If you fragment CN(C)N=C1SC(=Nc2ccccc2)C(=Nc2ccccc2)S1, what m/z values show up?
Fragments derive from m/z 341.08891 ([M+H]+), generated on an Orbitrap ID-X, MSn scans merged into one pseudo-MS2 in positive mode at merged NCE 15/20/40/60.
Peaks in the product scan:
30-100%:
51.02289 / 77.03847 / 95.04899 / 104.04921
5-30%:
105.04457 / 136.02142 / 239.06373 / 341.08863
0-5%:
50.01508 / 53.03849
